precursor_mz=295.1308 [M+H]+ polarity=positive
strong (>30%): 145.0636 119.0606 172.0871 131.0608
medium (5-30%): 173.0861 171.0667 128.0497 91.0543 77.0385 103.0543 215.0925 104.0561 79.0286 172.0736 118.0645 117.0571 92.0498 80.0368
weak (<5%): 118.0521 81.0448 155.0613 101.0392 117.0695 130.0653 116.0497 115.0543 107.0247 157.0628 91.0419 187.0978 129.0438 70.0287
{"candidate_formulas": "C15H14N6O (+2.1 ppm), C7H15F5N6O (+2.6 ppm), C14H19ClN4O (-4.1 ppm), C10H20FN4O3P (-7.4 ppm); 33 CHNOPSFCl formulas within 10 ppm", "formula": "C15H14N6O", "diagnostic_ions": "91.0543 = benzyl/tropylium; 77.0385 = phenyl", "smiles": "CC(NC(=O)c1cnccn1)c1ccc(-n2cncn2)cc1", "name": "N-{1-[4-(1H-1,2,4-triazol-1-yl)phenyl]ethyl}pyrazine-2-carboxamide", "instrument": "Bruker timsTOF Pro 2", "collision_energy": "60 eV", "ccs": "182.0"}
